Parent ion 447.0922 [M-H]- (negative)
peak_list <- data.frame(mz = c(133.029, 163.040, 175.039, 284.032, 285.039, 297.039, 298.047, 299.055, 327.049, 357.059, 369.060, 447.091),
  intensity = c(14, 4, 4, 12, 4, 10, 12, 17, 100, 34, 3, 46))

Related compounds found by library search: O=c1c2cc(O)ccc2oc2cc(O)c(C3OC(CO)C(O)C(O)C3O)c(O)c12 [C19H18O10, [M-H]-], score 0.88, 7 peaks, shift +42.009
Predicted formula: C21H20O11
Major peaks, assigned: 357.059 C18H13O8-; 327.049 C17H11O7-; 299.055 C16H11O6-; 284.032 C15H8O6-; 133.029 C8H5O2-
Class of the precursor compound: Flavonoids / Flavonoid glycosides
NP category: Shikimates and Phenylpropanoids; Flavonoids
Identify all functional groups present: phenol; alcohol; benzene ring
2D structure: O=c1cc(-c2ccc(O)c(O)c2)oc2c(C3OC(CO)C(O)C(O)C3O)c(O)cc(O)c12
Identified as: Orientin
Reported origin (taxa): Passiflora incarnata, Vitex polygama and others
Which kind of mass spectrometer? Orbitrap ID-X
CE: stepped or merged NCE 20/30/60
